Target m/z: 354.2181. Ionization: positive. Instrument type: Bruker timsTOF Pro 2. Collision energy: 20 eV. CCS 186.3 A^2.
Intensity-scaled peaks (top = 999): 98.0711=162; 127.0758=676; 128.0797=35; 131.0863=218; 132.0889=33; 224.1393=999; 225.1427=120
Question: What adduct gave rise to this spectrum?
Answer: [M+H]+
Question: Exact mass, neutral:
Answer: 353.2103
Question: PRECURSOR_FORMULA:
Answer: C21H28N3O2+
Question: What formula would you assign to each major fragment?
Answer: 224.1393 C11H18N3O2+; 131.0863 C10H11+; 127.0758 C7H11O2+; 98.0711 C4H8N3+
Question: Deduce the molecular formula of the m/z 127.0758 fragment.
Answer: C7H11O2+
Question: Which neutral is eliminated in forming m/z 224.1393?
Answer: C10H10
Question: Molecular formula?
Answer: C21H27N3O2
Question: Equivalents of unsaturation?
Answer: 10
Question: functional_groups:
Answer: amide, benzene ring, pyrazole
Question: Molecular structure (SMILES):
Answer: C1CCc2ccccc2C1n1ncc(C)c1NC(=O)CCC1CCCO1
